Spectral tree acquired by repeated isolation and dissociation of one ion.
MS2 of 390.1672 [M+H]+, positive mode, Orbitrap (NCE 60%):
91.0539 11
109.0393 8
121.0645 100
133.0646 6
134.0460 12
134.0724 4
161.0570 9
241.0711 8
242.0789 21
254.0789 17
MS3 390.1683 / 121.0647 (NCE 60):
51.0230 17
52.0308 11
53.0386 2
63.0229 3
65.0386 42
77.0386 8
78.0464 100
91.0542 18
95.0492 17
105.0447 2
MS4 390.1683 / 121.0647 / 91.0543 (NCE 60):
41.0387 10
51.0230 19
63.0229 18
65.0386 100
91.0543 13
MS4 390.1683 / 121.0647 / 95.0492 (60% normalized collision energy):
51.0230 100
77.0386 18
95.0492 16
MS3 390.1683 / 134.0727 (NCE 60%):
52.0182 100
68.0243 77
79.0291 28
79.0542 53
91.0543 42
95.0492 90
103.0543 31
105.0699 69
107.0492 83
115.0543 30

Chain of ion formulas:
C20H20N7O2+, minus C12H11N7O gives C8H9O+, minus CH2O gives C7H7+
C20H20N7O2+, minus C12H11N7O gives C8H9O+, minus C2H2 gives C6H7O+
C20H20N7O2+, minus C11H10N7O gives C9H10O+
Formula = C20H19N7O2
Smiles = COc1ccc(CCCn2ncc3c2nc(N)n2nc(-c4ccco4)nc32)cc1
